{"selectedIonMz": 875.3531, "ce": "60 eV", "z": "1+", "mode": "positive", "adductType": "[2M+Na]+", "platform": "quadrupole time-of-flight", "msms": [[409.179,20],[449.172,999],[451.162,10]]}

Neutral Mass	426.1825
Formula	C20H30N2O6S
Precursor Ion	C40H60N4NaO12S2+
Smiles	C(=O)(CC)NCc1cc(S(=O)(=O)N2CC(C)(C)OC3(CCOC3)C2)ccc1OC
Name	N-{[5-({7,7-dimethyl-2,6-dioxa-9-azaspiro[4.5]decan-9-yl}sulfonyl)-2-methoxyphenyl]methyl}propanamide
